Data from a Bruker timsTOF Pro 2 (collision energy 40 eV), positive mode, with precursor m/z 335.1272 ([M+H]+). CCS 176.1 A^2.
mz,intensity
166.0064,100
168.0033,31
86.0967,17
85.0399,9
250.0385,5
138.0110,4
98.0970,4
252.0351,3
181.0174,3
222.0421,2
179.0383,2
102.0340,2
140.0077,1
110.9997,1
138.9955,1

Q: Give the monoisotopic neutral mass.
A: 334.1197
Q: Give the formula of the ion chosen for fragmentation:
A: C16H20ClN4O2+
Q: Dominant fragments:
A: 250.0385 C11H9ClN3O2+, 166.0064 C8H5ClNO+, 138.0110 C7H5ClN+, 86.0967 C5H12N+, 85.0399 C3H5N2O+
Q: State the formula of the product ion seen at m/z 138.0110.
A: C7H5ClN+
Q: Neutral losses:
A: C5H11N (piperidine) to 250.0385
Q: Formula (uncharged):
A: C16H19ClN4O2
Q: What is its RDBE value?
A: 9
Q: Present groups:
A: amide, aniline nitrogen, benzene ring, piperidine, aryl chloride
Q: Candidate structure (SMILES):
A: c1(Cl)ccc(C(=O)N2CCCCC2)c(NCc2nc(C)no2)c1
